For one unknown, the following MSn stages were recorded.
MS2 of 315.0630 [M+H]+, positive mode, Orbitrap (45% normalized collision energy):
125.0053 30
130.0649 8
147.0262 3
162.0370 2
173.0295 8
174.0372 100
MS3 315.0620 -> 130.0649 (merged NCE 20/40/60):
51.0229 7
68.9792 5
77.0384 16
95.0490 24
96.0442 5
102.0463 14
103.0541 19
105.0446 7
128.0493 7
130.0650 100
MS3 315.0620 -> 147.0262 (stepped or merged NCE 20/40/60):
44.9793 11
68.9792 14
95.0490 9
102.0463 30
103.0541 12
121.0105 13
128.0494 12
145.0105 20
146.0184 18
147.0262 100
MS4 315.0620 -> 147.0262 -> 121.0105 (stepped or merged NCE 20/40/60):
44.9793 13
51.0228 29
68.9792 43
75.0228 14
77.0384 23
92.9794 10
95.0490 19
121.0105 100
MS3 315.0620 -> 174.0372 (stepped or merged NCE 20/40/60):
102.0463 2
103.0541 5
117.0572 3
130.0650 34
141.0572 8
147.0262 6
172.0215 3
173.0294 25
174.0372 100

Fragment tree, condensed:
C16H15N2OS2+ -(C6H7NOS)-> C10H8NS+
Proposed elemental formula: C16H14N2OS2. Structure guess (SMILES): Cc1csc(C(=O)NCc2cccnc2-c2cccs2)c1.
